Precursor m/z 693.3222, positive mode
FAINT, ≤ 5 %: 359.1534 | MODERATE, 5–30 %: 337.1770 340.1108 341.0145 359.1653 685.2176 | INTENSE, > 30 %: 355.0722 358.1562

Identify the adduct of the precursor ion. [2M+Na]+. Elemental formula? C17H25N3O2S. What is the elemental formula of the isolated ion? C34H50N6NaO4S2+. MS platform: Bruker timsTOF Pro 2. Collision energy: stepped 20/40 eV. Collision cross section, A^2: 236.4.
